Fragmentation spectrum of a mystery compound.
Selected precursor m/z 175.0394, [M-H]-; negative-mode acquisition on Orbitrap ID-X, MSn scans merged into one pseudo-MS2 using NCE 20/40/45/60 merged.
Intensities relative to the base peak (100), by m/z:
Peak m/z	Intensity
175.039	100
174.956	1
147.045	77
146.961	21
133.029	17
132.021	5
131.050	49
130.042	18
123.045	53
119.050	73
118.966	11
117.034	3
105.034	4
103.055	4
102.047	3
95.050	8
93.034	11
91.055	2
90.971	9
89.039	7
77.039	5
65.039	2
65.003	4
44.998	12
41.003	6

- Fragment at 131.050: C9H7O-
- So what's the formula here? C10H8O3
- What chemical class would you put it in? Phenylpropanoids and polyketides > Coumarins and derivatives > Hydroxycoumarins
- SMILES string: Cc1cc(=O)oc2cc(O)ccc12
- Title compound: 4-methylumbelliferone
- Known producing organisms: Ferula fukanensis
